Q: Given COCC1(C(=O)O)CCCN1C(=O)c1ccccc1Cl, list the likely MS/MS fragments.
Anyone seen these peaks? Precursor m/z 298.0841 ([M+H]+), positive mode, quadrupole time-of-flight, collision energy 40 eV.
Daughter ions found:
138.9950 -> 100
110.9999 -> 21
266.0590 -> 6
114.0918 -> 5
